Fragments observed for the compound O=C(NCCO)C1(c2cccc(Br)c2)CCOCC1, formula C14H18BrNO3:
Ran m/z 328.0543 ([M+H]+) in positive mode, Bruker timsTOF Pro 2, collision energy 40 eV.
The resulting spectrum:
s, above 30% of base peak	130.0781 [C10H10+]; 142.0781 [C11H10+]; 168.9652 [C7H6Br+]; 182.9811 [C8H8Br+]
m, 5-30%	104.0624; 115.0551; 116.0625; 129.0704 [C10H9+]; 132.0942 [C10H12+]; 145.0656; 160.0885 [C11H12O+]; 180.9655 [C8H6Br+]; 194.9809 [C9H8Br+]; 208.9965 [C10H10Br+]; 220.9972 [C11H10Br+]; 239.0070 [C11H12BrO+]
w, below 5%	83.0492 [C5H7O+]; 102.0467; 141.0704 [C11H9+]; 211.0136 [C10H12Br+]
